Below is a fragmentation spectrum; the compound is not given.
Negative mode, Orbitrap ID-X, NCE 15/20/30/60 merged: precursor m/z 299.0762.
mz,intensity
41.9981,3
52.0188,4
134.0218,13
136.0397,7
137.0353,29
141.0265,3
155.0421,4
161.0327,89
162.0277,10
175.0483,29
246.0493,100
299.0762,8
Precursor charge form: [M-H]-. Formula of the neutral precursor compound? C12H11F3N4O2. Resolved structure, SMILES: CN(CCC#N)C(=O)C(=O)Nc1cc(C(F)(F)F)ccn1.
